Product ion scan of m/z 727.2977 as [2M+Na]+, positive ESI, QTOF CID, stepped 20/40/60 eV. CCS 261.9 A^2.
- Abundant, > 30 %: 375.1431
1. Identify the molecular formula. C19H20N4O3
